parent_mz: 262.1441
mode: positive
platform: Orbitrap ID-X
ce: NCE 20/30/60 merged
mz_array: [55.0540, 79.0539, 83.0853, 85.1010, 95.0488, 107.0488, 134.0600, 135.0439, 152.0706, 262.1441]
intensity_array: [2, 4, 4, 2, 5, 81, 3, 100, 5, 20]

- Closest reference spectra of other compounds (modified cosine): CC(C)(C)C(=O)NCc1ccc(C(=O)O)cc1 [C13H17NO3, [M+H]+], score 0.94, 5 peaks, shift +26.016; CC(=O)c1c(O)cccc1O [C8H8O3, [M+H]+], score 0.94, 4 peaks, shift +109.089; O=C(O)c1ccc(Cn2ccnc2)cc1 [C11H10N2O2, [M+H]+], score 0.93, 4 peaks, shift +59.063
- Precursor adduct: [M+H]+
- Elemental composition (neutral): C15H19NO3
- Structure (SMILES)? O=C(CCC1CCC1)NCc1ccc(C(=O)O)cc1
